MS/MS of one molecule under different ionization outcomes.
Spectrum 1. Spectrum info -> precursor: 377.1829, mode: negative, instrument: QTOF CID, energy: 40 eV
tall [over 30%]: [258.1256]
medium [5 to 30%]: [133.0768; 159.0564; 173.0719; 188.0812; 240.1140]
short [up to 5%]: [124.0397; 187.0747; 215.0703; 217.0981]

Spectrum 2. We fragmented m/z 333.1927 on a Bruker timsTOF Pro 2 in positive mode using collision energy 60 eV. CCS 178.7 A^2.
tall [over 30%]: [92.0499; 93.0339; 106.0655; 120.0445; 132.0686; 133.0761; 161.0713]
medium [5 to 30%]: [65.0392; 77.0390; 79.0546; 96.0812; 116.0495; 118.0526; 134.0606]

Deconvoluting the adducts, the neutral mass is 332.1847 from 377.1829 as [M+HCOO]-, 332.1854 from 333.1927 as [M+H]+.
formula	C17H24N4O3
fragments	from the [M+H]+ precursor, 161.0713 C9H9N2O+, 133.0761 C8H9N2+, 120.0445 C7H6NO+, 106.0655 C7H8N+, 92.0499 C6H6N+
smiles	c1(C2CC2)nc(C)ncc1C(=O)N1CCCC(O)(CC(=O)NC)C1
